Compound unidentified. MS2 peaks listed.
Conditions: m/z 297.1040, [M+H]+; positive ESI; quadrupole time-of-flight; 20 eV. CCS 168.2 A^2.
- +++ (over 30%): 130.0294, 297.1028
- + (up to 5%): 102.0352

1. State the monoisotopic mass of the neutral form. 296.0961
2. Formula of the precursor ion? C17H14FN2O2+
3. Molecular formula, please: C17H13FN2O2
4. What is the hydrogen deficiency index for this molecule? 12
5. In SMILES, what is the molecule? C(#N)c1cccc(C(=O)N2CC(C)Oc3cc(F)ccc32)c1
